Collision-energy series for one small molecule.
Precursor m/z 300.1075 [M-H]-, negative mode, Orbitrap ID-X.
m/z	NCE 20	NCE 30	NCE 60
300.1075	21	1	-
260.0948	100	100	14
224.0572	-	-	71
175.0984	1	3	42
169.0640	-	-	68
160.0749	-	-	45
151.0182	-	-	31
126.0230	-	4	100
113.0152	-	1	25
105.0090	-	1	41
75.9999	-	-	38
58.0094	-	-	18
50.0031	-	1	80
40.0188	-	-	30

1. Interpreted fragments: 260.0948 C12H11FN5O-; 175.0984 C9H11N4-; 160.0749 C8H8N4-; 105.0090 C5HN2O-; 75.9999 C2F2N-; 58.0094 C2HFN-; 50.0031 C3N-; 40.0188 C2H2N-
2. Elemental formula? C12H14F3N5O
3. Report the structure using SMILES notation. Cc1nn(C)c(C)c1-c1cc(C(=O)NCC(F)(F)F)[nH]n1
